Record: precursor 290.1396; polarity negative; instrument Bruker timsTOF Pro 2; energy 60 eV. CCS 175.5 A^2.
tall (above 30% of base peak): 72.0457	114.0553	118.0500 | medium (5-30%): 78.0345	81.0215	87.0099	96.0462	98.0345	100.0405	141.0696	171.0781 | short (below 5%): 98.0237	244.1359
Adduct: [M-H]-
Formula: C16H21NO4
Fragments: 141.0696 C11H9-; 118.0500 C4H8NO3-; 114.0553 C5H8NO2-; 100.0405 C4H6NO2-; 72.0457 C3H6NO-
Smiles: c1ccc2c(c1)CCC(CC(=O)NCC(C)(O)C(=O)O)C2
